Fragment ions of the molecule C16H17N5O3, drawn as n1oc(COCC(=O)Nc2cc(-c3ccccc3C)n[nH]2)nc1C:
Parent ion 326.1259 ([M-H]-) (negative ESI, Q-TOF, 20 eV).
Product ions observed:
Ion m/z, Height
214.0982, 100
172.0879, 85
326.1265, 31
228.0778, 26
230.0920, 10
198.0660, 6
184.0887, 4
97.0414, 3
